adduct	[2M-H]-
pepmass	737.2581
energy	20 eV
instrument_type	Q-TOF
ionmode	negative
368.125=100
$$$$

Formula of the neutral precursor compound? C19H19N3O5
Which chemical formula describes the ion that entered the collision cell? C38H37N6O10-
Major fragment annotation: 368.125 C19H18N3O5-
